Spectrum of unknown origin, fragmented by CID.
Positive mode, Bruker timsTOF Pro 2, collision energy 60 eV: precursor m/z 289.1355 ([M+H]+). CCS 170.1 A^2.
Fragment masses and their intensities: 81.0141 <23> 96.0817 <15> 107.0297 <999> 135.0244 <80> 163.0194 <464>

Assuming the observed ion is [M+H]+, M is 289.1355 - 1.0073 = 288.1282 Da.
There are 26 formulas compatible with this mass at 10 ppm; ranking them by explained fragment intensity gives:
C9H17FN8S +0.5 ppm, 100%
C16H17FN2O2 +2.8 ppm, 100%
C11H18ClFN6 +5.8 ppm, 100%
C9H14F2N8O +8.2 ppm, 100%
C9H17FN8S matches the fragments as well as C16H17FN2O2; still, the formula is C16H17FN2O2 (+2.8 ppm, RDBE 9).
Top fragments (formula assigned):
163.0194 C9H4FO2+, loss of C7H14N2
135.0244 C8H4FO+, loss of C8H14N2O
107.0297 C7H4F+, loss of C9H14N2O2
This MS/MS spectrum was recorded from O=C(c1coc2cc(F)ccc12)N1CCN2CCCC2C1, which has the formula C16H17FN2O2.
